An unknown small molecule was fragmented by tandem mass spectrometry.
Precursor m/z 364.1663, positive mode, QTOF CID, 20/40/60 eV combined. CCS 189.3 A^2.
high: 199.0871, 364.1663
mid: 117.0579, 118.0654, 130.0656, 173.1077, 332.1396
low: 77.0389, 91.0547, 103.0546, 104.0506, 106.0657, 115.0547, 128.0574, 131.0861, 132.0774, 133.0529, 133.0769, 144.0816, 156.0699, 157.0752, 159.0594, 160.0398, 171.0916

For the [M+H]+ case the neutral comes to 364.1663 - 1.0073 = 363.1590 Da.
71 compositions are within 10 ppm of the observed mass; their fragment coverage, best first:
C14H21N9OS +0.1 ppm, 100%
C18H22FN3O4 -1.1 ppm, 100%
C16H22ClN7O +4.4 ppm, 100%
C15H22N7O2P +4.9 ppm, 100%
C21H21N3O3 +2.0 ppm, 98%
Equal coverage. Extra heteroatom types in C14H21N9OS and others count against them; C21H21N3O3 stands (+2.0 ppm, RDBE 13).
Fragment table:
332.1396 C20H18N3O2+, loss of methanol (CH4O)
199.0871 C12H11N2O+, loss of C9H11NO2
173.1077 C11H13N2+, loss of C10H9NO3
130.0656 C9H8N+, loss of C12H14N2O3
118.0654 C8H8N+, loss of C13H14N2O3
117.0579 C8H7N+, loss of C13H15N2O3
77.0389 C6H5+, loss of C15H17N3O3; phenyl
Substructures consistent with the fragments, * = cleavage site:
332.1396 *C(=O)c1cccc(NC(=O)c2c(C)nn(-c3ccccc3)c2C)c1C
199.0871 *C(=O)c1c(C)nn(-c2ccccc2)c1C
173.1077 *c1c(C)nn(-c2ccccc2)c1C
77.0389 *c1ccccc1
Everything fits COC(=O)c1cccc(NC(=O)c2c(C)nn(-c3ccccc3)c2C)c1C, a C21H21N3O3 molecule.
